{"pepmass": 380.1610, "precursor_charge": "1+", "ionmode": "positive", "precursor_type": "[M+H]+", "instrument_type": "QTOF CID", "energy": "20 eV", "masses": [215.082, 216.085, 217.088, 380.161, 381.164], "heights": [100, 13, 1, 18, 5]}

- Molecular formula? C21H21N3O4
- Ion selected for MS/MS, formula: C21H22N3O4+
- Suggested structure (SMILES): c1ccc2c(=O)n(C)c(CCC(=O)Nc3ccc4c(c3)OCCCO4)nc2c1
